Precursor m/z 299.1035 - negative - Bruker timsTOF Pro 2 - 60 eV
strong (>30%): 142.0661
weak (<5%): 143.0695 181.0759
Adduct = [M-H]-
Candidate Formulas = C16H16N2O4 (-0.8 ppm), C11H25ClN2OS2 (+3.6 ppm), C10H21ClN2O6 (+6.5 ppm), C15H21ClO4 (-6.9 ppm); 44 CHNOPSFCl formulas within 10 ppm
Formula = C16H16N2O4
Fragments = 142.0661 C10H8N-
Rdbe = 10
Smiles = Cc1cc(C(=O)N2CCOCC2C(=O)O)c2ccccc2n1
